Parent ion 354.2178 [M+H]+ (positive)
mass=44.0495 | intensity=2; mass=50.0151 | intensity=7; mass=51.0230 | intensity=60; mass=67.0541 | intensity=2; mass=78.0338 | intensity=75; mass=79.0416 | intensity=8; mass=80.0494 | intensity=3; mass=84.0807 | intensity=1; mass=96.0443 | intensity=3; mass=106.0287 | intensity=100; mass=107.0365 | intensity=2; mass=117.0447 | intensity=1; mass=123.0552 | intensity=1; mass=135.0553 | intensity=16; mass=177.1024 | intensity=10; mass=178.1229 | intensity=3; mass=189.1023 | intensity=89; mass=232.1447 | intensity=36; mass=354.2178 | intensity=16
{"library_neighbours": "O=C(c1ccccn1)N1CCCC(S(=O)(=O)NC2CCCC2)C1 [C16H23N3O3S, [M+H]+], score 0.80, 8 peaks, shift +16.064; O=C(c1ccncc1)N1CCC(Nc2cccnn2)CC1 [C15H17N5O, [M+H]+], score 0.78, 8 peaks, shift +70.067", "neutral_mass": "353.2103", "formula": "C21H27N3O2", "smiles": "c1cc(C(=O)N2CCC(NCCOc3cc(C)ccc3C)CC2)ccn1", "instrument": "Orbitrap ID-X, MSn scans merged into one pseudo-MS2", "collision_energy": "stepped or merged NCE 20/30/40/60"}
